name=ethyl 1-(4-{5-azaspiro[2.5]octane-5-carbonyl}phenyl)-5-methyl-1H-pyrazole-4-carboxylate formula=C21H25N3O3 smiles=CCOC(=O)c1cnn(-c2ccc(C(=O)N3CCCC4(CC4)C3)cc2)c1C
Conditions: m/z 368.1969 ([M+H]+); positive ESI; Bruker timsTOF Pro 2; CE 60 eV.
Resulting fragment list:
strong (>30%): 118.053 155.061 201.066 229.061
medium (5-30%): 128.050 130.066 132.045 174.056
